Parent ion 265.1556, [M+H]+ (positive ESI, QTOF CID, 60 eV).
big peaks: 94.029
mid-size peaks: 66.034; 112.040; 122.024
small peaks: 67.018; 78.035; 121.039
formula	C14H20N2O3
fragments	122.024 C6H4NO2+; 121.039 C6H5N2O+; 112.040 C5H6NO2+; 94.029 C5H4NO+; 66.034 C4H4N+
